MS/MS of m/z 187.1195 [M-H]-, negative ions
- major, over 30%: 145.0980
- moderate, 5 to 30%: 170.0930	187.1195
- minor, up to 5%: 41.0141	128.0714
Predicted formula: C7H16N4O2. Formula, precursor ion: C7H15N4O2-. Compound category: Carboxylic acids and derivatives / Amino acids, peptides, and analogues. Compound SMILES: NC(N)=NCCCCC(N)C(=O)O. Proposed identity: L-Homoarginine. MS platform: Orbitrap ID-X, MSn scans merged into one pseudo-MS2. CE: stepped or merged NCE 20/30/40/60.
